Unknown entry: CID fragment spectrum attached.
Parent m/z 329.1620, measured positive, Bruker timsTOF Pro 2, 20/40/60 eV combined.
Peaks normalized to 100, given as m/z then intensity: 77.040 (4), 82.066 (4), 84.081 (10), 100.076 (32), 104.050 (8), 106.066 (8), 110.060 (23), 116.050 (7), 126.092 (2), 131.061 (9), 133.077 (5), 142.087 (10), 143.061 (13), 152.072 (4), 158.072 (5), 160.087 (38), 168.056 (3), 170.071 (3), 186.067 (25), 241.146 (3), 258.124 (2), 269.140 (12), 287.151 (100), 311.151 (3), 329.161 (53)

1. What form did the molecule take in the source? [M+H]+
2. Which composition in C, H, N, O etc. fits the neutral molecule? C17H20N4O3
3. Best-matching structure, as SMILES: CC(=O)N1CCCC(O)(C(=O)Nc2cnn(-c3ccccc3)c2)C1
4. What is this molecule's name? 1-acetyl-3-hydroxy-N-(1-phenyl-1H-pyrazol-4-yl)piperidine-3-carboxamide
